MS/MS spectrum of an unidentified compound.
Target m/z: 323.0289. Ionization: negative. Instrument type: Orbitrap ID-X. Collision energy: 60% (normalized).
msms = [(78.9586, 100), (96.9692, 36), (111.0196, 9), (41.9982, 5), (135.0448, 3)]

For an [M-H]- ion, the uncharged species has mass 323.0289 + 1.0073 = 324.0362 Da.
Mass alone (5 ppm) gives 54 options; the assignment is C9H13N2O9P, error +1.0 ppm, RDBE 5.
Annotated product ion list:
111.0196 C4H3N2O2-, loss of C5H9O7P
96.9692 H2O4P-, loss of C9H10N2O5; dihydrogen phosphate
78.9586 O3P-, loss of C9H12N2O6; metaphosphate
41.9982 CNO-, loss of C8H12NO8P; cyanate
Give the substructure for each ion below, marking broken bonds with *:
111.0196 *n1ccc(=O)[nH]c1=O
96.9692 *OP(=O)(O)O
78.9586 *P(=O)(O)O
Hit: Uridine 5'-monophosphate, C9H13N2O9P, O=c1ccn(C2OC(COP(=O)(O)O)C(O)C2O)c(=O)[nH]1
What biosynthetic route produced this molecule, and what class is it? Carbohydrates > Nucleosides > Pyrimidine nucleos(t)ides
